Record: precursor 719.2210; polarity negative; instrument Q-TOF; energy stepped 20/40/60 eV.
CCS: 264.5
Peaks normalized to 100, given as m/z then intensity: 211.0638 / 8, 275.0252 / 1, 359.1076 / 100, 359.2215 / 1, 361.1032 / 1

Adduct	[2M-H]-
Formula	C18H20N2O4S
